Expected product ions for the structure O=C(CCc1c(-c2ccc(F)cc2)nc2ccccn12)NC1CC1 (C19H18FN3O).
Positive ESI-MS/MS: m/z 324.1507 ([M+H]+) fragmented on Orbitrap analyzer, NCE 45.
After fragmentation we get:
High (over 30%) at m/z 225.082 [C14H10FN2+].
Mid (5 to 30%) at m/z 324.151 [C19H19FN3O+] / 226.090 [C14H11FN2+] / 267.093 [C16H12FN2O+].
Low (up to 5%) at m/z 239.098 [C15H12FN2+].
